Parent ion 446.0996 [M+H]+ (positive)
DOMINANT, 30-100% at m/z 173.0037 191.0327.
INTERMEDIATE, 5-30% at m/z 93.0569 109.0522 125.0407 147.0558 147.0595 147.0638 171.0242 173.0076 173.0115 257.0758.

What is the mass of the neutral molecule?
445.0930
Neutral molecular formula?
C21H20FN3O3S2
Exercise: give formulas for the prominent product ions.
191.0327 C11H8FS+
RDBE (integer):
13
functional_groups:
amide, aniline nitrogen, sulfonamide, benzene ring, thiophene, aryl fluoride
Compound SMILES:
NS(=O)(=O)c1ccc2c(c1)CCN2CC(=O)NC(c1ccc(F)cc1)c1cccs1
Molecule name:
N-[(4-fluorophenyl)(thiophen-2-yl)methyl]-2-(5-sulfamoyl-2,3-dihydro-1H-indol-1-yl)acetamide
Instrument:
Bruker timsTOF Pro 2
Collision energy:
60 eV
CCS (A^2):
289.8
